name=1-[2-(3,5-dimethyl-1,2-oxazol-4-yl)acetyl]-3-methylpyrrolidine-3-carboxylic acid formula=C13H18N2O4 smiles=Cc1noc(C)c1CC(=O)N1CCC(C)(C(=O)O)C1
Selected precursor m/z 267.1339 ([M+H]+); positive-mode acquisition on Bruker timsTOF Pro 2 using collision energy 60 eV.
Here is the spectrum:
67.0416 | 7 (C4H5N+)
68.0497 | 12 (C4H6N+)
69.0566 | 8 (C4H7N+)
80.0495 | 7 (C5H6N+)
82.0290 | 4 (C4H4NO+)
82.0651 | 28 (C5H8N+)
83.0494 | 5 (C5H7O+)
84.0814 | 100 (C5H10N+)
92.0492 | 10 (C6H6N+)
94.0654 | 5 (C6H8N+)
96.0446 | 7 (C5H6NO+)
110.0600 | 23 (C6H8NO+)
